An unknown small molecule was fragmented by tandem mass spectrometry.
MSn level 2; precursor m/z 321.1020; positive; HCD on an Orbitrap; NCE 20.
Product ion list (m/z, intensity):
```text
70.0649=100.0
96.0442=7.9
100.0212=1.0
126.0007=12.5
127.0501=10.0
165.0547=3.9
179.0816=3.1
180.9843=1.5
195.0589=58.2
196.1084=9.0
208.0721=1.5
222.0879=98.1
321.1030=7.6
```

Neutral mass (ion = [M+H]+): 321.1020 - 1.0073 = 320.0947 Da.
37 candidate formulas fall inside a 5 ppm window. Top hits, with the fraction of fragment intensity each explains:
C7H22ClN6O2PS -1.2 ppm, 90%
C14H16N4O3S +1.3 ppm, 100%
C11H17FN4O4S -2.3 ppm, 100%
C9H17ClN8OS +4.0 ppm, 100%
C11H14F2N4O5 +4.7 ppm, 76%
Candidate C14H16N4O3S preferred (+1.3 ppm, RDBE 9); candidates such as C11H17FN4O4S achieve the same coverage only with more heteroatom kinds.
Fragment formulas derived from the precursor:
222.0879 C10H12N3O3+, loss of C4H5NS
196.1084 C9H14N3O2+, loss of C5H3NOS
195.0589 C9H11N2OS+, loss of C5H6N2O2
179.0816 C9H11N2O2+, loss of C5H6N2OS
127.0501 C5H7N2O2+, loss of C9H10N2OS
126.0007 C5H4NOS+, loss of C9H13N3O2
96.0442 C5H6NO+, loss of C9H11N3O2S
70.0649 C4H8N+, loss of C10H9N3O3S; pyrrolinium (proline/pyrrolidine immonium)
So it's COc1nccnc1OC1CCN(C(=O)Nc2cccs2)C1, which fits C14H16N4O3S.
Caveat: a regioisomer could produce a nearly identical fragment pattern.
